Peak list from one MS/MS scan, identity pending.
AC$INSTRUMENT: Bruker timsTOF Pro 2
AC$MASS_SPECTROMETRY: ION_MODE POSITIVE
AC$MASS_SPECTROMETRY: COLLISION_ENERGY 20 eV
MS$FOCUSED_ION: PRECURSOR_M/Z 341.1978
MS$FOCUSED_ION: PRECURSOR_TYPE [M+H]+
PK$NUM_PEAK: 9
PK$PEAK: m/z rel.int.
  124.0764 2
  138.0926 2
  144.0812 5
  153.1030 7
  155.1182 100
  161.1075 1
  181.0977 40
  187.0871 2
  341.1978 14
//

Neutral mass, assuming [M+H]+: 341.1978 - 1.0073 = 340.1905 Da.
Within 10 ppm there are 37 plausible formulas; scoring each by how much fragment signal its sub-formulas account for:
C16H25FN4O3 -1.6 ppm, 98%
C19H24N4O2 +1.8 ppm, 99%
C17H29N2O3P -3.1 ppm, 98%
C18H29ClN2O2 -3.6 ppm, 94%
C16H28N4O2S -8.2 ppm, 98%
Result: C19H24N4O2 (+1.8 ppm, RDBE 10). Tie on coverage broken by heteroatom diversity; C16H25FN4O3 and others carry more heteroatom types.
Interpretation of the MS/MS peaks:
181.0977 C9H13N2O2+, loss of C10H12N2
155.1182 C8H15N2O+, loss of C11H10N2O
153.1030 C8H13N2O+, loss of C11H12N2O
144.0812 C10H10N+, loss of C9H15N3O2
Likely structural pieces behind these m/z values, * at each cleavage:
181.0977 *C(=O)N1CCCC2C(=O)N(C)CC21
155.1182 *N1CCCC2C(=O)N(C)CC21
153.1030 *N1CCCC2C(=O)N(C)CC21
144.0812 *CCc1cccc2[nH]ccc12
Structure: CN1CC2C(CCCN2C(=O)NCCc2cccc3[nH]ccc23)C1=O (C19H24N4O2).
